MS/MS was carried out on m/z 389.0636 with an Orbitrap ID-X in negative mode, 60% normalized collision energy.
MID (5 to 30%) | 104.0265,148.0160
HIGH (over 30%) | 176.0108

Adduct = [M+Cl]-
Candidate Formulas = C10H19FN6O3S2 (-0.6 ppm), C21H14N4S (+0.8 ppm), C20H16ClFN2O (+1.9 ppm), C16H18O9 (-2.5 ppm), C12H15ClN8O3 (-3.9 ppm); 56 CHNOPSFCl formulas within 5 ppm
Formula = C16H18O9
Precursor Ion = C16H18ClO9-
Fragments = 176.0108 C9H4O4-; 148.0160 C8H4O3-
Class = Coumarin glycosides
Np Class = Shikimates and Phenylpropanoids > Coumarins > Simple coumarins
Groups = alcohol; methoxy; glycoside; benzene ring
Name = Scopolin
Smiles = o1c(=O)ccc2cc(OC)c(OC3OC(CO)C(O)C(O)C3O)cc12
Reported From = Murraya paniculata, Artemisia iwayomogi, among others
